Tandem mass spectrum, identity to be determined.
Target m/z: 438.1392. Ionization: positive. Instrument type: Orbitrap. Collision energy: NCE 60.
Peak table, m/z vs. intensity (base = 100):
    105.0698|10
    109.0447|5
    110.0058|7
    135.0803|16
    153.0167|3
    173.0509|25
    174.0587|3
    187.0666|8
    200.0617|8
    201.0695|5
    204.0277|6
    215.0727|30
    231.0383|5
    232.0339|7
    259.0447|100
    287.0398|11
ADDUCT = [M+H]+
DIAGNOSTIC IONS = 109.0447 = fluorobenzyl
FORMULA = C22H20FN5O2S
SMILES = COc1ccccc1CCNC(=O)CSc1nnc2ccc(-c3ccc(F)cc3)nn12
